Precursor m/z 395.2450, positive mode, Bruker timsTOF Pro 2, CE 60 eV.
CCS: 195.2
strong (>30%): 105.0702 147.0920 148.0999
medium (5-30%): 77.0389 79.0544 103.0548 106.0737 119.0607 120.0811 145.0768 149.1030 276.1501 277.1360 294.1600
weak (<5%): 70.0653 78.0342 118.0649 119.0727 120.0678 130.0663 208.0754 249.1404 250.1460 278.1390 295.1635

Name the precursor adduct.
[M+H]+
Which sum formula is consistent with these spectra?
C23H30N4O2
Which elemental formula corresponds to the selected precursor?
C23H31N4O2+
Annotate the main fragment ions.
148.0999 C9H12N2+; 147.0920 C9H11N2+; 105.0702 C8H9+; 79.0544 C6H7+; 77.0389 C6H5+
Predicted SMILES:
CC1CN(Cc2cccc(CNC(=O)c3cc(N4CCCC4)ccn3)c2)CCO1
